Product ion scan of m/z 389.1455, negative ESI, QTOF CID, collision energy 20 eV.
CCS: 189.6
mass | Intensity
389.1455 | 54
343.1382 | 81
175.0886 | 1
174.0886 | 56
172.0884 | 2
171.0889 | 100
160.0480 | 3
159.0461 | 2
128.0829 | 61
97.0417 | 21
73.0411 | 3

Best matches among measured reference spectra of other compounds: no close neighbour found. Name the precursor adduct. [M+HCOO]-. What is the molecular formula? C15H19F3N4O2. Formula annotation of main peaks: 343.1382 C15H18F3N4O2-; 171.0889 C6H11N4O2-; 128.0829 C5H10N3O-. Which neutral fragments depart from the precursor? CH2O2 (formic acid from the adduct) to 343.1382. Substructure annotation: urea, benzene ring, trifluoromethyl. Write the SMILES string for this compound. CNC(=O)NC1CN(C(=O)NCCc2ccc(C(F)(F)F)cc2)C1. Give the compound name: 3-[(methylcarbamoyl)amino]-N-{2-[4-(trifluoromethyl)phenyl]ethyl}azetidine-1-carboxamide.
